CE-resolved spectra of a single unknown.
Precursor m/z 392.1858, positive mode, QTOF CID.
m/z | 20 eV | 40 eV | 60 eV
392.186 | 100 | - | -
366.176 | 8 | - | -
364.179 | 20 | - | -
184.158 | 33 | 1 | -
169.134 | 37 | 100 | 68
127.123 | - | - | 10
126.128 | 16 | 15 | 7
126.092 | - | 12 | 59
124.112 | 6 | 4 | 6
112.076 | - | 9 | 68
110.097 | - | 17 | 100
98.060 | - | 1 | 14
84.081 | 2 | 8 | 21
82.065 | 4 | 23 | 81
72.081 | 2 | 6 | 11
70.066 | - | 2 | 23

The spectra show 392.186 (C19H27ClN5O2+) as the strongest signal at low energy, with 110.097 (C7H12N+) taking its place at high energy.
Note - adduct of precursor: [M+H]+
MS2 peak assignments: 169.134 C9H17N2O+, 126.128 C8H16N+, 126.092 C7H12NO+, 112.076 C6H10NO+, 110.097 C7H12N+, 98.060 C5H8NO+, 84.081 C5H10N+, 82.065 C5H8N+
Elemental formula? C19H26ClN5O2
Suggested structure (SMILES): O(C)c1ccc(Cl)c(-c2cn(CC(=O)NC3CCN(C(C)C)CC3)nn2)c1
